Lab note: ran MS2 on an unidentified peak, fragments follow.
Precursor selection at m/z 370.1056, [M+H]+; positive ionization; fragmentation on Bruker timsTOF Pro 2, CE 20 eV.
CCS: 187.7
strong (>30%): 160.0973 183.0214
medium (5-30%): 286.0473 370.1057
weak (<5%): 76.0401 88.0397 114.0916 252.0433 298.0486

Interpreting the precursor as [M+H]+ gives M = 370.1056 - 1.0073, i.e. 369.0983 Da.
Taking C17H20ClNO6 from the 123 candidates at 10 ppm (+1.1 ppm error, RDBE 8).
Fragment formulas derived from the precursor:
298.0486 C13H13ClNO5+, loss of C4H8O
286.0473 C12H13ClNO5+, loss of C5H8O
183.0214 C9H8ClO2+, loss of C8H13NO4
160.0973 C7H14NO3+, loss of C10H7ClO3
114.0916 C6H12NO+, loss of C11H9ClO5
88.0397 C3H6NO2+, loss of C14H15ClO4
Structural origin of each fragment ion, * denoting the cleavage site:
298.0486 *C(*)N(CC(=O)O)C(=O)Cc1cc(Cl)c2c(c1)OCCO2
286.0473 *N(CC(=O)O)C(=O)Cc1cc(Cl)c2c(c1)OCCO2
183.0214 *Cc1cc(Cl)c2c(c1)OCCO2
160.0973 *N(CC(=O)O)C1CCOCC1
Assigned: 2-[2-(8-chloro-2,3-dihydro-1,4-benzodioxin-6-yl)-N-(oxan-4-yl)acetamido]acetic acid / C17H20ClNO6 / O=C(O)CN(C(=O)Cc1cc(Cl)c2c(c1)OCCO2)C1CCOCC1
Alternative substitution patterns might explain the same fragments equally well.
